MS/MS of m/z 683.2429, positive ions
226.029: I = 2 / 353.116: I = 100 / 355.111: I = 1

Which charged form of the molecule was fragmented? [2M+Na]+
Monoisotopic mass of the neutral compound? 330.1263
Which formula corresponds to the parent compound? C15H18N6OS
Key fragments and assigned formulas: 353.116 C15H18N6NaOS+
Number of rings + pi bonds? 10
Which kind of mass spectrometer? Bruker timsTOF Pro 2
Collision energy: 20/40/60 eV combined
CCS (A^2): 258.2
